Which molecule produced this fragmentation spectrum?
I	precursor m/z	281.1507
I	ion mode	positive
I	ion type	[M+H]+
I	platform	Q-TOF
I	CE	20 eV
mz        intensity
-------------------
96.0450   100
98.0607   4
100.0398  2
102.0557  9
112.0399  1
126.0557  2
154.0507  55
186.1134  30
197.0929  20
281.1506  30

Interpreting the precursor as [M+H]+ gives M = 281.1507 - 1.0073, i.e. 280.1434 Da.
18 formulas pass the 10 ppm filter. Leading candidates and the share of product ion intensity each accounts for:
C14H20N2O4 +4.0 ppm, 100%
C12H22F2N2OS +4.8 ppm, 94%
C8H21N6O3P +7.7 ppm, 75%
Since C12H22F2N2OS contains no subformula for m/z 102.0557, and C14H20N2O4 yields C4H8NO2+, the latter is preferred.
Fragment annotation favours C14H20N2O4, with a +4.0 ppm error and RDBE of 6.
How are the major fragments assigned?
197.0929 C9H13N2O3+, loss of C5H8O
186.1134 C9H16NO3+, loss of C5H5NO
154.0507 C7H8NO3+, loss of C7H13NO
102.0557 C4H8NO2+, loss of C10H13NO2
96.0450 C5H6NO+, loss of C9H15NO3
Fragment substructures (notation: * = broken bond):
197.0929 *CCN(*)C(=O)COCc1ncc(C)o1
186.1134 *OCC(=O)N1CCOCC12CCC2
154.0507 *C(=O)COCc1ncc(C)o1
96.0450 *Cc1ncc(C)o1
Answer: C14H20N2O4, Cc1cnc(COCC(=O)N2CCOCC23CCC3)o1
